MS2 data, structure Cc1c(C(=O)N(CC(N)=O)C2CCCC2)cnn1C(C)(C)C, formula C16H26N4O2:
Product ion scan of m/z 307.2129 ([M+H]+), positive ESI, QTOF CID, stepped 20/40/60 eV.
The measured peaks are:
m/z	Abund	assignment
75.0554	0.055	C2H7N2O+
82.0286	0.024	C4H4NO+
98.0970	0.088	C6H12N+
109.0403	1.000	C5H5N2O+
143.1186	0.408	C7H15N2O+
165.1026	0.146	C9H13N2O+
206.1287	0.054	C11H16N3O+
234.1240	0.417	C12H16N3O2+
251.1502	0.159	C12H19N4O2+
290.1857	0.051	C16H24N3O2+
307.2133	0.031	C16H27N4O2+
